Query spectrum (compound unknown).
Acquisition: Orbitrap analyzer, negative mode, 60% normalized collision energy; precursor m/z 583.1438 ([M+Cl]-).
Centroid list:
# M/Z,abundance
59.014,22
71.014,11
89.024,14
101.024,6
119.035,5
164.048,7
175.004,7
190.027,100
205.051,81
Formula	C23H32O15
Smiles	COc1cc(C=CC(=O)OC2C(O)C(CO)OC2(CO)OC2OC(CO)C(O)C(O)C2O)cc(OC)c1O
Name	Sibiricose A6
